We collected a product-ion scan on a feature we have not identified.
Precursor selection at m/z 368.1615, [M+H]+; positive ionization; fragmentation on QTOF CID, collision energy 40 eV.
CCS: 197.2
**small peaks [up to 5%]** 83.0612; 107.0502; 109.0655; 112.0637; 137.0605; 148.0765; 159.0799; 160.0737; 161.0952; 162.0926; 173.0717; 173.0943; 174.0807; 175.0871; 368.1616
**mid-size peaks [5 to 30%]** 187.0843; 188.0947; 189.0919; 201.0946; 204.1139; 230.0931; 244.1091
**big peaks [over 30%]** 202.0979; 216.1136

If [M+H]+ is correct, the neutral compound is 368.1615 - 1.0073 = 367.1542 Da.
Neutral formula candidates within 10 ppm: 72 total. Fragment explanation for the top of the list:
C17H22FN3O5 -0.3 ppm, 100%
C13H21N9O2S +0.9 ppm, 100%
C20H21N3O4 +2.8 ppm, 100%
C18H23F2N3OS +3.4 ppm, 100%
C15H22ClN7O2 +5.1 ppm, 100%
Candidate C20H21N3O4 preferred (+2.8 ppm, RDBE 12); candidates such as C17H22FN3O5 achieve the same coverage only with more heteroatom kinds.
Annotated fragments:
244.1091 C13H14N3O2+, loss of C7H8O2
230.0931 C12H12N3O2+, loss of C8H10O2
216.1136 C12H14N3O+, loss of C8H8O3
204.1139 C11H14N3O+, loss of C9H8O3
202.0979 C11H12N3O+, loss of C9H10O3
188.0947 C11H12N2O+, loss of C9H10NO3
137.0605 C8H9O2+, loss of C12H13N3O2
Fragments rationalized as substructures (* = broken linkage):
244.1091 *CC(=O)Nc1cc(-c2cccc(OC)c2)nn1C
230.0931 *C(=O)Nc1cc(-c2cccc(OC)c2)nn1C
216.1136 *CC(=O)Nc1cc(-c2cccc(*)c2)nn1C
204.1139 *Nc1cc(-c2cccc(OC)c2)nn1C
All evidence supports C20H21N3O4 with the connectivity COc1cccc(OCC(=O)Nc2cc(-c3cccc(OC)c3)nn2C)c1.
